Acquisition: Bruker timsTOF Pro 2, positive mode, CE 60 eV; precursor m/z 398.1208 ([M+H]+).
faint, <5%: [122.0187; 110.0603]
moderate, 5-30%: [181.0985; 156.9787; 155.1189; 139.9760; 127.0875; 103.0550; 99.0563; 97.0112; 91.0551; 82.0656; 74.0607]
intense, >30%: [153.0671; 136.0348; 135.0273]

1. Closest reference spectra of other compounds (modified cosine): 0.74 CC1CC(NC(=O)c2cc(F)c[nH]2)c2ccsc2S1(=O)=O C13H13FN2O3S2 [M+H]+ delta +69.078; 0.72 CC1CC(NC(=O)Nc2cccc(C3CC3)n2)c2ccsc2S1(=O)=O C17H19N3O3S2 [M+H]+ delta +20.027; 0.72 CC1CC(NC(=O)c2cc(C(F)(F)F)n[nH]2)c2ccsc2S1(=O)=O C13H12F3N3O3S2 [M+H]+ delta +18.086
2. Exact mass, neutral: 397.1130
3. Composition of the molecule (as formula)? C17H23N3O4S2
4. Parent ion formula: C17H24N3O4S2+
5. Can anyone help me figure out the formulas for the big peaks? 153.0671 C7H9N2O2+; 135.0273 C8H7S+; 97.0112 C5H5S+
6. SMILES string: CC1CC(NC(=O)N2CC(NC(=O)C3CCC3)C2)c2ccsc2S1(=O)=O
